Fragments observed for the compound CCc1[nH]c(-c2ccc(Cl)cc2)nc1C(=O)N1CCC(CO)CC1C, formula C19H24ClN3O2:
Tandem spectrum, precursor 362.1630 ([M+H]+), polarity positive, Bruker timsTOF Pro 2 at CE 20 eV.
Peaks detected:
#M/Z;Rel. Int.;label
112.1126;7;C7H14N+
130.1236;31;C7H16NO+
233.0483;100;C12H10ClN2O+
251.0590;10;
362.1641;100;C19H25ClN3O2+
